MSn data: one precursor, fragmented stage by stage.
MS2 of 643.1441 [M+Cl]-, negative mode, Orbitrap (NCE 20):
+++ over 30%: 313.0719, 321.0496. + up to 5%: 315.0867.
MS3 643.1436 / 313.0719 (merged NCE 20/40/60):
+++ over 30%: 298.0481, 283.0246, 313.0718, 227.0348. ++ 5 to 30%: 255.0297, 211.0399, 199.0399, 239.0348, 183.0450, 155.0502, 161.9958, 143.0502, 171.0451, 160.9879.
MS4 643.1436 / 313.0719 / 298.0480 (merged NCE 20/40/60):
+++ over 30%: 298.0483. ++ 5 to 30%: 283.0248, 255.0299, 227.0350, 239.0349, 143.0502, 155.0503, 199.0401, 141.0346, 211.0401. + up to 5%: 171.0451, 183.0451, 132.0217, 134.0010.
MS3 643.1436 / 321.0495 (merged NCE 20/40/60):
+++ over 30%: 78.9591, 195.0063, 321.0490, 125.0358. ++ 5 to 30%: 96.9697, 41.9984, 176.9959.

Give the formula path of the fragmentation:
C28H32ClO15-, minus C11H19ClO9 gives C17H13O6-, minus CH3 gives C16H10O6-
Formula: C28H32O15
Class: Phenylpropanoids and polyketides / Isoflavonoids
Np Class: Shikimates and Phenylpropanoids > Isoflavonoids
Name: Kakkalide
Smiles: COc1ccc(-c2coc3cc(OC4OC(COC5OCC(O)C(O)C5O)C(O)C(O)C4O)c(OC)c(O)c3c2=O)cc1
